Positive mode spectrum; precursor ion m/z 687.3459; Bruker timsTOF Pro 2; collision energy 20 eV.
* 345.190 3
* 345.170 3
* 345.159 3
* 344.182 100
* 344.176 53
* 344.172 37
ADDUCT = [2M+H]+
FORMULA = C19H22FN3O2
RDBE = 10
